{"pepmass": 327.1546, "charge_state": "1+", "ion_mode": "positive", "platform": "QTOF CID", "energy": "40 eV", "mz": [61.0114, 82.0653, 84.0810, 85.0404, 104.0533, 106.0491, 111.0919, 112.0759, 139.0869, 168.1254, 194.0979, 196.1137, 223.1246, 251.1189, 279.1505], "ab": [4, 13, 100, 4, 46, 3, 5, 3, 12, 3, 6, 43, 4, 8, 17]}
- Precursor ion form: [M+H]+
- Precursor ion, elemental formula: C16H24FN2O2S+
- What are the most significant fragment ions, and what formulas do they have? 279.1505 C15H20FN2O2+, 196.1137 C11H15FNO+, 104.0533 C4H10NS+, 84.0810 C5H10N+, 82.0653 C5H8N+
- Empirical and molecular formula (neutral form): C16H23FN2O2S
- Rings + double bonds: 6
- SMILES: CSCCC(N)C(=O)N1CCC(Oc2ccc(F)cc2)CC1
